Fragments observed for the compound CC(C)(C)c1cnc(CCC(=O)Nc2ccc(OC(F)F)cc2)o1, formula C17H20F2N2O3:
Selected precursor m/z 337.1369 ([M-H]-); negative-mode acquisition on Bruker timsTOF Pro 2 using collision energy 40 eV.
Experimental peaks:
m/z 94.030, abundance 14, label C5H4NO-
m/z 96.044, abundance 6, label C5H6NO-
m/z 107.028, abundance 4
m/z 107.037, abundance 6, label C6H5NO-
m/z 118.029, abundance 6, label C7H4NO-
m/z 134.098, abundance 100
m/z 150.094, abundance 9
m/z 152.108, abundance 66, label C9H14NO-
m/z 158.042, abundance 44, label C7H6F2NO-
m/z 170.059, abundance 5
m/z 208.061, abundance 16
m/z 236.053, abundance 3
m/z 337.139, abundance 4, label C17H19F2N2O3-
CCS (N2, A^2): 193.9
